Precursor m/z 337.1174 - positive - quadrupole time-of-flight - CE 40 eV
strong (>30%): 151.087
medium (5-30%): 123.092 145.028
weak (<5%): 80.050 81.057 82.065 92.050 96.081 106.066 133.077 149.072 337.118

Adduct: [M+H]+
Formula: C14H16F4N2O3
Smiles: Cc1cnc2c(c1)N(C(=O)CCOCC(F)(F)C(F)F)CCO2
